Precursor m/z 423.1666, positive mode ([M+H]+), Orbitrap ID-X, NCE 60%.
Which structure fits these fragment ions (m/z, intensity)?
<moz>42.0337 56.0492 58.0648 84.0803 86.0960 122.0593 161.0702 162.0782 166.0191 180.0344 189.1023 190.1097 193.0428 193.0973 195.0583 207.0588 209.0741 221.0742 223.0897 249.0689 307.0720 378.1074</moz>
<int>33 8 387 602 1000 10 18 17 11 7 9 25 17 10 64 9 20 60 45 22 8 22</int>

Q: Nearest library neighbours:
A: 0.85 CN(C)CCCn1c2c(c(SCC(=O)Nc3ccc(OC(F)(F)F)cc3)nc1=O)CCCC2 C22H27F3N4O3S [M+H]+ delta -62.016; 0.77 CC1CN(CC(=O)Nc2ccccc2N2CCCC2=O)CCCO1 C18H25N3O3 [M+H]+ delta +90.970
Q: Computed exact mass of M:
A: 422.1588
Q: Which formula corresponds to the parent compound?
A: C20H24F2N4O2S
Q: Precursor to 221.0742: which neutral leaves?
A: C9H12F2N2O
Q: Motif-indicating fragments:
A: 58.0648 = dimethyliminium
Q: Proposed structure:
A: c1(F)cc(F)ccc1NC(=O)CSc1nc(=O)n(CCCN(C)C)c2c1CCC2
